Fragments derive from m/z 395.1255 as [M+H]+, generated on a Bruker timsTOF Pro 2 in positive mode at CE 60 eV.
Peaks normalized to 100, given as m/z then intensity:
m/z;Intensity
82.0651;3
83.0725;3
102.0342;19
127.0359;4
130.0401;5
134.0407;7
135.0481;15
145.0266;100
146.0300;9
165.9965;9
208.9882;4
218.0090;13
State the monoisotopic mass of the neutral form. 394.1174
Composition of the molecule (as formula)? C16H21F3N2O4S
What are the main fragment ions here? 208.9882 C7H4F3O2S+; 145.0266 C7H4F3+; 127.0359 C7H5F2+
Groups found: carboxylic acid; tertiary amine; sulfonamide; benzene ring; piperidine; trifluoromethyl
Canonical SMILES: CCN(CC(=O)O)C1CCN(S(=O)(=O)c2ccccc2C(F)(F)F)CC1
